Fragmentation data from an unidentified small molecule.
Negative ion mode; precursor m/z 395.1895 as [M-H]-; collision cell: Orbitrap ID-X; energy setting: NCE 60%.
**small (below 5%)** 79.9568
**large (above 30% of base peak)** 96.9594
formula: C21H32O5S
np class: Terpenoids > Steroids
smiles: C12CCC3(C)C(C(C)=O)CCC3C1CC=C1CC(OS(=O)(=O)O)CCC12C
name: pregnenolone sulfate
reported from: Homo sapiens
